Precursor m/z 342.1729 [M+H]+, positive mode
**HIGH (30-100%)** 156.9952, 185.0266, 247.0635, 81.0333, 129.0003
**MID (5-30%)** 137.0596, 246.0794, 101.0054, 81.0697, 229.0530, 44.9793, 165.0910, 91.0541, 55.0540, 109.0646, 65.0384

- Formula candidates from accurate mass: C15H29F2NOS2 (-0.7 ppm), C17H27NO4S (-1.3 ppm), C10H21F6N5O (+1.7 ppm), C10H27N7O2S2 (-3.3 ppm), C14H28FNO5S (-4.7 ppm); 17 CHNOPSFCl formulas within 5 ppm
- Formula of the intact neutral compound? C17H27NO4S
- Annotation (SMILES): CCOc1ccc(OCC)c(S(=O)(=O)NC2CCCCCC2)c1
- Instrument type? Orbitrap ID-X, MSn scans merged into one pseudo-MS2
- Energy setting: stepped or merged NCE 15/20/40/60
